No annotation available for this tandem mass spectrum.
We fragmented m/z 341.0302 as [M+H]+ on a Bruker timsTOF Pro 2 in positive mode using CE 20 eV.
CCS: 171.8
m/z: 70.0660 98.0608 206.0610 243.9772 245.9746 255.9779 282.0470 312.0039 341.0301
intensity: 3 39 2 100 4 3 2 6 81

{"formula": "C13H13ClN4OS2", "smiles": "c1(Sc2nncs2)ccc(NC(=O)C2CCNC2)cc1Cl", "name": "N-[3-chloro-4-(1,3,4-thiadiazol-2-ylsulfanyl)phenyl]pyrrolidine-3-carboxamide"}
